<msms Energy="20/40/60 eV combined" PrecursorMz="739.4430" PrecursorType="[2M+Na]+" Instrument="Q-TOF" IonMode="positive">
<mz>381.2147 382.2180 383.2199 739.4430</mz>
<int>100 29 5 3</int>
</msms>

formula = C21H30N2O3
fragments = 381.2147 C21H30N2NaO3+
